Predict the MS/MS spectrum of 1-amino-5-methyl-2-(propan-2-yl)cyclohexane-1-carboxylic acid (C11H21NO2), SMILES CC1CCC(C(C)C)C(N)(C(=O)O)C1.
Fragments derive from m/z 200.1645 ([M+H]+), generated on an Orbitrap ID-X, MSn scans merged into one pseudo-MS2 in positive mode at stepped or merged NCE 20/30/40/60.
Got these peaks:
55.0542 = 13 "C4H7+"
67.0541 = 19 "C5H7+"
69.0697 = 4 "C5H9+"
72.0806 = 5 "C4H10N+"
79.0541 = 4 "C6H7+"
81.0697 = 21 "C6H9+"
84.0806 = 5 "C5H10N+"
95.0854 = 22 "C7H11+"
112.1120 = 23 "C7H14N+"
137.1324 = 12 "C10H17+"
154.1589 = 100 "C10H20N+"
200.1646 = 16 "C11H22NO2+"
